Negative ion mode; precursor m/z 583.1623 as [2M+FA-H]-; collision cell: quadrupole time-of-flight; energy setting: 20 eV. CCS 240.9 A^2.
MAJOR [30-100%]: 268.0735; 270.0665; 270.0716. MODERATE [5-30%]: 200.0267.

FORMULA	C13H16ClNO3
NAME	2-{N-[(4-chlorophenyl)methyl]-2-methylpropanamido}acetic acid
SMILES	CC(C)C(=O)N(CC(=O)O)Cc1ccc(Cl)cc1
